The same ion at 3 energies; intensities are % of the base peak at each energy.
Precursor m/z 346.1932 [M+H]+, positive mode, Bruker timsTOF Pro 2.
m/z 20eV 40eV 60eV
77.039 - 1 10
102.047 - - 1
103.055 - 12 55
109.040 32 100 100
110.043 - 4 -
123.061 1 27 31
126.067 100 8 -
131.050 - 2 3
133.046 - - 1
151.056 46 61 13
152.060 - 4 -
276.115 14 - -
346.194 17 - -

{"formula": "C19H24FN3O2", "smiles": "CCC(CC)n1nc(C)cc1C(=O)NC1CCOc2c(F)cccc21"}
